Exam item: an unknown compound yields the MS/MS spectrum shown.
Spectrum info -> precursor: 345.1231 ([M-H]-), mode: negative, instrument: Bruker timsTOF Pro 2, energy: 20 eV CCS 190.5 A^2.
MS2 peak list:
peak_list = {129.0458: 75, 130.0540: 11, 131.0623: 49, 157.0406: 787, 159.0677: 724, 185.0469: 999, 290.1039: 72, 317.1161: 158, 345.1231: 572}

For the [M-H]- case the neutral comes to 345.1231 + 1.0073 = 346.1304 Da.
Considering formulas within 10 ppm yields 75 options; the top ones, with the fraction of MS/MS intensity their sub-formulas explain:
C16H18F4N2O2 -0.2 ppm, 98%
C14H15FN8O2 +0.5 ppm, 98%
C15H19N6O2P -1.0 ppm, 100%
C16H19ClN6O -1.5 ppm, 98%
C17H14N8O +3.8 ppm, 100%
Candidate C17H14N8O preferred (+3.8 ppm, RDBE 15); candidates such as C15H19N6O2P achieve the same coverage only with more heteroatom kinds.
Major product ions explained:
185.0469 C9H5N4O-, loss of C8H8N4
159.0677 C8H7N4-, loss of C9H6N4O
129.0458 C8H5N2-, loss of C9H8N6O
Match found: C17H14N8O / O=C(Cc1ccc(-n2cnnn2)cc1)Nc1cc(-c2ccncc2)n[nH]1
